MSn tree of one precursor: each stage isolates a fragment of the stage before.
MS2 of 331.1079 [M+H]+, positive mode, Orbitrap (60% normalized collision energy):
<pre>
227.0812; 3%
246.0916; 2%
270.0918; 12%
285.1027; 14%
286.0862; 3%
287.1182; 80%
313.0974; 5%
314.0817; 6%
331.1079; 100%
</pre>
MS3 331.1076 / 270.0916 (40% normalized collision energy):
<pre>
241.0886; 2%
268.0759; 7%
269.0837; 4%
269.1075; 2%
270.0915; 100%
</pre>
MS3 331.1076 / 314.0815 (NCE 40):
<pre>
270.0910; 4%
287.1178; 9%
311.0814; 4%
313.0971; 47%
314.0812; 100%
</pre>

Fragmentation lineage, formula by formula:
C20H15N2O3+, minus CH3NO2 gives C19H12NO+
C20H15N2O3+, minus H3N gives C20H12NO3+
Molecular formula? C20H14N2O3. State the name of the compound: Rhodamine 110. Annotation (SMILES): N=c1ccc2c(-c3ccccc3C(=O)O)c3ccc(N)cc3oc-2c1.
